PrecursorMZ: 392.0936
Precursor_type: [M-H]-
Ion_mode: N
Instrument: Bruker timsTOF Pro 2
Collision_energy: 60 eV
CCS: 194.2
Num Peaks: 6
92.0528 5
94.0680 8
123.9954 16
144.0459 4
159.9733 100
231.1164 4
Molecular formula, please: C19H21Cl2N3O2. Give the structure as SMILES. O=C(c1ccn(C)c1C)N1CCCCC1C(=O)Nc1ccc(Cl)cc1Cl.
